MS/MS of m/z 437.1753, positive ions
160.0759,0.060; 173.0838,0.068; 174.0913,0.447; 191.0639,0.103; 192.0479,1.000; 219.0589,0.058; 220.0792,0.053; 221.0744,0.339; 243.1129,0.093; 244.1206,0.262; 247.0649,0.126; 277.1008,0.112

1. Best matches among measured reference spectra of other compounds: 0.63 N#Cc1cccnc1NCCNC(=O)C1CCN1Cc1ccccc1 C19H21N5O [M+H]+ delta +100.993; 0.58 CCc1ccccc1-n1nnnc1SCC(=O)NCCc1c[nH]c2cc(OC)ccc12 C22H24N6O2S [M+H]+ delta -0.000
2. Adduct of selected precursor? [M+H]+
3. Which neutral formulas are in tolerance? C22H24N6O2S (-0.3 ppm), C15H29F4N4O2PS (-1.1 ppm), C19H28ClF3N4S (+1.1 ppm), C16H35Cl2N2O5P (+4.5 ppm); 106 CHNOPSFCl formulas within 5 ppm
4. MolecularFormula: C22H24N6O2S
5. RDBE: 14
6. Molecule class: Azoles / Tetrazoles
7. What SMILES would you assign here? COc1ccc2c(CCNC(=O)C(C)Sc3nnnn3-c3cccc(C)c3)c[nH]c2c1
8. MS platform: Orbitrap ID-X
9. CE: NCE 20%
